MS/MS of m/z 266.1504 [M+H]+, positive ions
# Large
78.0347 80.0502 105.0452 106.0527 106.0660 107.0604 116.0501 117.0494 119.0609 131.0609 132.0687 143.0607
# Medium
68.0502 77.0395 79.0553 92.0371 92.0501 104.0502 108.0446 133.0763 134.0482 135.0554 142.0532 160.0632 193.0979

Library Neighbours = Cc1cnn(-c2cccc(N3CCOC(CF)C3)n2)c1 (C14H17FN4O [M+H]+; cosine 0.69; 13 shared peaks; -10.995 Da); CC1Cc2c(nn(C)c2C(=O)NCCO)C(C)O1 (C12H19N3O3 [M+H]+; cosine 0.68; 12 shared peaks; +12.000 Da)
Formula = C13H19N3O3
Fragments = 143.0607 C9H7N2+; 131.0609 C8H7N2+; 119.0609 C7H7N2+; 107.0604 C6H7N2+; 106.0527 C6H6N2+; 105.0452 C6H5N2+; 80.0502 C5H6N+; 78.0347 C5H4N+
Groups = amide, alcohol, methoxy, pyridine, pyrrolidine
Smiles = COC1CN(c2ccnc(C(=O)N(C)C)c2)CC1O
Instrument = Bruker timsTOF Pro 2
Collision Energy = 60 eV
Ccs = 162.6
